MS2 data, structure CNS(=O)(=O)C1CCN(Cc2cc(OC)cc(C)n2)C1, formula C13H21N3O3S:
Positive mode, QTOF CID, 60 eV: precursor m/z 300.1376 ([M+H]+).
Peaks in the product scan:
strong (>30%): 137.084 136.076 124.076 82.065 77.039
medium (5-30%): 109.065 108.081 107.074 106.065 94.065 93.058 79.054
CCS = 163.8
